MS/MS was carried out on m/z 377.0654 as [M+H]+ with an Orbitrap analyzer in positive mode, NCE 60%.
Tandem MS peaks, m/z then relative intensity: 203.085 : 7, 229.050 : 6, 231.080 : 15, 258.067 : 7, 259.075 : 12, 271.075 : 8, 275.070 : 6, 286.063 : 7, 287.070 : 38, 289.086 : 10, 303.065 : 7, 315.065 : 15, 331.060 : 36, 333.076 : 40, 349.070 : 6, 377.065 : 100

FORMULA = C21H12O7
SMILES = O=C(O)c1ccc2c(c1)C1(OC2=O)c2ccc(O)cc2Oc2cc(O)ccc21
NAME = 6-Carboxyfluorescein
